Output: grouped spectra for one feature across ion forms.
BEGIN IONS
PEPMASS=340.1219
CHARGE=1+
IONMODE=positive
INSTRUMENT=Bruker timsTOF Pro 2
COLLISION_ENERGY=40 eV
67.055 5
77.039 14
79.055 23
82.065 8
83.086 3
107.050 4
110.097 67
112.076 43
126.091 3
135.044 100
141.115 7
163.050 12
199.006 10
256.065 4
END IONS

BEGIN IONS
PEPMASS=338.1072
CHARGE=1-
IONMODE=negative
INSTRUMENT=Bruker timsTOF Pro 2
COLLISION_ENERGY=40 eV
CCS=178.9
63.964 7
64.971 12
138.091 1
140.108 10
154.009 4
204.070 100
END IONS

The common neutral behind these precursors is 339.1146 from 340.1219 as [M+H]+; 339.1145 from 338.1072 as [M-H]-.
Question: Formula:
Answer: C16H21NO5S
Question: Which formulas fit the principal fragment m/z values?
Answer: from the [M+H]+ precursor, 135.044 C8H7O2+, 112.076 C6H10NO+, 110.097 C7H12N+, 79.055 C6H7+, 77.039 C6H5+
Question: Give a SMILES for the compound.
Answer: Cc1ccc(S(=O)(=O)N2CC3(CCC3)OCC2C)cc1C(=O)O
Question: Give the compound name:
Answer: 2-methyl-5-({7-methyl-5-oxa-8-azaspiro[3.5]nonan-8-yl}sulfonyl)benzoic acid
